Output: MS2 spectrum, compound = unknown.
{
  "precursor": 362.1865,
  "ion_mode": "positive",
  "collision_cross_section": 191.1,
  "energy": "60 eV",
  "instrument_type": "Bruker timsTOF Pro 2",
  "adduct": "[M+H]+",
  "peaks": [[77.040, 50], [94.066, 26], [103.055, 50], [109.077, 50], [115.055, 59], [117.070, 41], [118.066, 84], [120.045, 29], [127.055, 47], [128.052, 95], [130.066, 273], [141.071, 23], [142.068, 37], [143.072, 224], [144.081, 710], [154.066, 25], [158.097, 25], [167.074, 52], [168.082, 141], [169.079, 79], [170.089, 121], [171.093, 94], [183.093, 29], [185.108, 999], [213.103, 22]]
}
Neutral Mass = 361.1790
Precursor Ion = C22H24N3O2+
Fragments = 185.108 C12H13N2+, 168.082 C12H10N+, 144.081 C10H10N+, 143.072 C10H9N+, 130.066 C9H8N+
Diagnostic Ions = 77.040 = phenyl
Formula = C22H23N3O2
Rdbe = 13
Groups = amide, benzene ring, pyrazole
Smiles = c1(C)c(CC(=O)N2c3ccccc3OCC2C)c(C)nn1-c1ccccc1
